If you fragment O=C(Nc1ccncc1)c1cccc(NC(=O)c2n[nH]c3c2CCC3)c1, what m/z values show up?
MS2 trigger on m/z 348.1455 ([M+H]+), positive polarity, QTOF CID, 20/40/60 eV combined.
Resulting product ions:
| m/z | rel. int. | ion |
|---|---|---|
| 96.045 | 13 |  |
| 133.040 | 7 | C7H5N2O+ |
| 135.056 | 51 | C7H7N2O+ |
| 198.068 | 6 | C11H8N3O+ |
| 214.098 | 14 | C12H12N3O+ |
| 226.098 | 10 | C13H12N3O+ |
| 254.094 | 36 | C14H12N3O2+ |
| 348.146 | 100 | C19H18N5O2+ |
CCS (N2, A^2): 195.0
